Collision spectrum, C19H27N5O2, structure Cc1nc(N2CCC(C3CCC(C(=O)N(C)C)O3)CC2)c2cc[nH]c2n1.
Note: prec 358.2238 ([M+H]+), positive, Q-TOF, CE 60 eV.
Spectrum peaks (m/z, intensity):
161.0826=100; 132.0560=75; 257.1760=15; 243.1610=15; 175.0982=15; 285.1713=10; 187.0993=9; 148.0768=8; 149.0821=8; 173.0849=7; 105.0451=6; 213.1140=5
Ion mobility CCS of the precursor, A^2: 180.8
